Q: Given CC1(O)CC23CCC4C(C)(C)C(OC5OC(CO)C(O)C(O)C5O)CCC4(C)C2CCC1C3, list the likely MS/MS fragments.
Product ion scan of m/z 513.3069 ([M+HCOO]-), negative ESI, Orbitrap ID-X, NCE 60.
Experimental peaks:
44.9978: 1000; 59.0136: 30; 71.0136: 69; 85.0291: 35; 101.0242: 39; 113.0241: 27
